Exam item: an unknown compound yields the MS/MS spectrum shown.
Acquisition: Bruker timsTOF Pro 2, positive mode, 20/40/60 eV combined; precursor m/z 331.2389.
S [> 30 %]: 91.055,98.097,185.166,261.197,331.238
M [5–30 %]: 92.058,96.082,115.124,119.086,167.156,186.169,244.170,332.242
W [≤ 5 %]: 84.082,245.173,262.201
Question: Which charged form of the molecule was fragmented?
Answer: [M+H]+
Question: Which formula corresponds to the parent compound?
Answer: C20H30N2O2
Question: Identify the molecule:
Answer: N-{[1-(2-phenylbutanoyl)piperidin-3-yl]methyl}butanamide
Question: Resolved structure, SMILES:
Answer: CCCC(=O)NCC1CCCN(C(=O)C(CC)c2ccccc2)C1
